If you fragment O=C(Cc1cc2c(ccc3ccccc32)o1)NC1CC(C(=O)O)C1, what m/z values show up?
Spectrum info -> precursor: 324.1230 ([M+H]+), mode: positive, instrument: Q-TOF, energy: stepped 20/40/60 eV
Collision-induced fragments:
+++ [> 30 %]:
181.066 [C13H9O+]	306.114 [C19H16NO3+]	153.071 [C12H9+]	209.061 [C14H9O2+]	152.063 [C12H8+]
++ [5–30 %]:
98.061 [C5H8NO+]	278.118 [C18H16NO2+]
+ [≤ 5 %]:
151.055 [C12H7+]	324.123 [C19H18NO4+]	116.071 [C5H10NO2+]
Ion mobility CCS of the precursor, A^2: 174.2
